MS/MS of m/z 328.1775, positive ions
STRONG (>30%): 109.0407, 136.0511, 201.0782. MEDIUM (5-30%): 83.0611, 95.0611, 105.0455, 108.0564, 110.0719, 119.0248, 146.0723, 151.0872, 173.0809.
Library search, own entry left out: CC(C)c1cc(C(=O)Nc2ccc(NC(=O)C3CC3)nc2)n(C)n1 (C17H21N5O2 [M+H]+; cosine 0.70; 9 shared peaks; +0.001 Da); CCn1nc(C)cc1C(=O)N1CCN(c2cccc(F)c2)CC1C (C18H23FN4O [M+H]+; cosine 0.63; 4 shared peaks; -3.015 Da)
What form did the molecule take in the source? [M+H]+
Formulas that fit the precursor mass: C17H21N5O2 (+2.1 ppm), C12H22ClN9 (+4.8 ppm), C14H27F2NO3S (+6.9 ppm); 30 CHNOPSFCl formulas within 10 ppm
Which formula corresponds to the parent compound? C17H21N5O2
Assign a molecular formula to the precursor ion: C17H22N5O2+
Assigned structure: Cc1cc(C(=O)Nc2ccc(NC(=O)C3CC3)nc2)nn1C(C)C
Instrument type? Bruker timsTOF Pro 2
Collision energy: 60 eV
Collision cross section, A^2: 189.2
